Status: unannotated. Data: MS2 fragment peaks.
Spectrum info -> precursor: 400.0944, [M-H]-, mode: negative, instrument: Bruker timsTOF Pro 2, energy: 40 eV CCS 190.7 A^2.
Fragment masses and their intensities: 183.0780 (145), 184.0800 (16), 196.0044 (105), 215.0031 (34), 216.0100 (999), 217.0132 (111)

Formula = C17H18F3N3O3S
Smiles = Cc1c(C(=O)NCC2(C(N)=O)CCOCC2)sc2nc(C(F)(F)F)ccc12
